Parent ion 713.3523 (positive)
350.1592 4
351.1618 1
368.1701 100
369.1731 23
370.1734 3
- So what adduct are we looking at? [2M+Na]+
- Molecular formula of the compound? C17H23N5O3
- Instrument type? Bruker timsTOF Pro 2
- Energy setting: stepped 20/40/60 eV
- CCS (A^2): 256.9
